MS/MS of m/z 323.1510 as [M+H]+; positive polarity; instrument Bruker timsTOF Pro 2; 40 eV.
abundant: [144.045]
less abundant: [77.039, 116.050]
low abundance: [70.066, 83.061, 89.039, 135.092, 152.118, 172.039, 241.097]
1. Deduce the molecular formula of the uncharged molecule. C18H18N4O2
2. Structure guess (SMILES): Cc1cnn(C2CCN(C(=O)c3cc(-c4ccccc4)no3)C2)c1
